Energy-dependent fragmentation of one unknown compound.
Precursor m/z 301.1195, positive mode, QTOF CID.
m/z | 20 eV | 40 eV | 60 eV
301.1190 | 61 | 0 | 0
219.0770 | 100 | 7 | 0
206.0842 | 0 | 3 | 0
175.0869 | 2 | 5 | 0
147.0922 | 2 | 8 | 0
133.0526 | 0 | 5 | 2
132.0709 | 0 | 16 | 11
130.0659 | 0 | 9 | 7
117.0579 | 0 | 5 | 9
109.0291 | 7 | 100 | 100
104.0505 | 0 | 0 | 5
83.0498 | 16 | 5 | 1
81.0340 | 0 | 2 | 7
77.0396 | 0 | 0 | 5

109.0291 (C6H5O2+) becomes the base peak at high energy, while 219.0770 (C11H11N2O3+) holds that role at low energy.
adduct	[M+H]+
fragments	219.0770 C11H11N2O3+; 132.0709 C8H8N2+; 109.0291 C6H5O2+; 83.0498 C5H7O+
formula	C16H16N2O4
name	3-methyl-N-[2-methyl-3-(2-oxo-1,3-oxazolidin-3-yl)phenyl]furan-2-carboxamide
smiles	Cc1ccoc1C(=O)Nc1cccc(N2CCOC2=O)c1C
